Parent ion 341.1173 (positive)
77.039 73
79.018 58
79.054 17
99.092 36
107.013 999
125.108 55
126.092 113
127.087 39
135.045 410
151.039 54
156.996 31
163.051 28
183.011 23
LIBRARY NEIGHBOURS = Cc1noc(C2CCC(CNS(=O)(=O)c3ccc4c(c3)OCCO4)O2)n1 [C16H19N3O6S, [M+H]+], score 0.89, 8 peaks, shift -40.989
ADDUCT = [M+H]+
FORMULA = C15H20N2O5S
FRAGMENTS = 135.045 C8H7O2+; 126.092 C7H12NO+; 107.013 C6H3O2+
DIAGNOSTIC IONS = 77.039 = phenyl
SMILES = CN1CCN(S(=O)(=O)c2ccc3c(c2)OCCO3)C(C)(C)C1=O
INSTRUMENT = Bruker timsTOF Pro 2
COLLISION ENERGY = 60 eV
CCS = 174.8
